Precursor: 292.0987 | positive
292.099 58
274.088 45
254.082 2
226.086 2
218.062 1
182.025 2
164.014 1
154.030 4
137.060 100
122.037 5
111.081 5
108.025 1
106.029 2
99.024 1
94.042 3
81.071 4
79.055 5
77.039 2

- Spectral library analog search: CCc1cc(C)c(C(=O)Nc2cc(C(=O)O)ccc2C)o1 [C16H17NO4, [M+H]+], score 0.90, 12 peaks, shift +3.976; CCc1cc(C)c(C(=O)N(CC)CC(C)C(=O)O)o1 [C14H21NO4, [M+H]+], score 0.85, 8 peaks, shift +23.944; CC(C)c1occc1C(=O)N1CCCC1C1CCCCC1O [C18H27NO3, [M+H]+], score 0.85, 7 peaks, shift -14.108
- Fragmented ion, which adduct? [M+H]+
- Possible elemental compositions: C9H20Cl2FN3O2 (-0.8 ppm), C15H14FNO4 (+2.5 ppm), C16H15F2NS (+7.2 ppm); 35 CHNOPSFCl formulas within 10 ppm
- Suggest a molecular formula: C15H14FNO4
- Assign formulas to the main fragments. 274.088 C15H13FNO3+, 154.030 C7H5FNO2+, 122.037 C7H6O2+, 111.081 C7H11O+, 81.071 C6H9+
- Any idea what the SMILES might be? C(=O)(Nc1cc(C(=O)O)ccc1F)c1oc(CC)cc1C
- Which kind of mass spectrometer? Bruker timsTOF Pro 2
- CE: 20/40/60 eV combined
- Collision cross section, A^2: 167.4
